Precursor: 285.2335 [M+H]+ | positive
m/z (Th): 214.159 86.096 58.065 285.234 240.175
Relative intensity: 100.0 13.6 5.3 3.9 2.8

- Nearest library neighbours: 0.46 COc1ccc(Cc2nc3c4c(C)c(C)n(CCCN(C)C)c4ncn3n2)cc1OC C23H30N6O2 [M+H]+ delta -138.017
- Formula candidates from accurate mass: C16H29FN2O (-0.6 ppm), C18H33Cl (-3.0 ppm), C19H28N2 (+3.4 ppm), C9H26F2N8 (+4.8 ppm)
- Identify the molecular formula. C19H28N2
- Superclass/class: Organoheterocyclic compounds > Indoles and derivatives > N-alkylindoles
- Structure, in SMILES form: CN(C)CCCn1c2c(c3ccccc31)CCCCCC2
- What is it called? Iprindole
- Which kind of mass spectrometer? Orbitrap ID-X
- Collision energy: 30% (normalized)
